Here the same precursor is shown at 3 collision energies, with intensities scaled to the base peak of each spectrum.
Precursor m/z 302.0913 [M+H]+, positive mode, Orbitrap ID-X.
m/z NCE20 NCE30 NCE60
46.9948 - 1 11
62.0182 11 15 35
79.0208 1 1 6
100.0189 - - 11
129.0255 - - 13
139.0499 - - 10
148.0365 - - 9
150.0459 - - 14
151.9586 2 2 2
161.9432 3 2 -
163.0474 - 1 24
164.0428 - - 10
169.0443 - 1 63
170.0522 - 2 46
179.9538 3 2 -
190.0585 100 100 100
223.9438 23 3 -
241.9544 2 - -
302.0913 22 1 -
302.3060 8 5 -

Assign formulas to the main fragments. 190.0585 C7H7F3N3+, 170.0522 C7H6F2N3+, 164.0428 C5H5F3N3+, 150.0459 C7H5FN3+, 129.0255 C5H3F2N2+. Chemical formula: C13H11F4N3O. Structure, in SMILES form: Fc1ccc(OCCNc2nccc(C(F)(F)F)n2)cc1.
